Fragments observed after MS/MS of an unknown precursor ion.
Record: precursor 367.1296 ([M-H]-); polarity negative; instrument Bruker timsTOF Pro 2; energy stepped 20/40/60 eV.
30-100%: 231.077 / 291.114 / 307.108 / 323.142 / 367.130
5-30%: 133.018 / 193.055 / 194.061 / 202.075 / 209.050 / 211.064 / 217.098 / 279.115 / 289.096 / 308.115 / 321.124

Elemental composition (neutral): C20H20N2O5. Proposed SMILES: COc1ccc(C(=O)N2CCCC2)cc1NC(=O)c1cccc(C(=O)O)c1.
